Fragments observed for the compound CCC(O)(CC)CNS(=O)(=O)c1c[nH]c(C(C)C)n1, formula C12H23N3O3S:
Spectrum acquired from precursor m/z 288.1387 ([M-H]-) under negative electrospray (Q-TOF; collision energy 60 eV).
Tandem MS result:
65.0138 10 C3HN2-
77.9649 26 NO2S-
93.0457 11 C5H5N2-
94.0531 38
108.0686 29
109.0402 58
109.0767 100 C6H9N2-
124.0655 6
